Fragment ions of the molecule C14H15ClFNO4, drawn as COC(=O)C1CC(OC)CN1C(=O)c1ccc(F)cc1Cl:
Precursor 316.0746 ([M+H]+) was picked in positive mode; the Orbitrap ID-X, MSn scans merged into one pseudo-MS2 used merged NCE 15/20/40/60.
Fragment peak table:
- tall, 30-100%: 156.9850 [C7H3ClFO+], 256.0535 [C12H12ClFNO2+]
- medium, 5-30%: 74.0150 [C6H2+], 108.9839 [C6H2Cl+], 128.9901 [C6H3ClF+], 284.0486 [C13H12ClFNO3+], 316.0745 [C14H16ClFNO4+]
- short, 0-5%: 93.0134 [C6H2F+], 94.0212 [C6H3F+], 111.0239, 147.0006
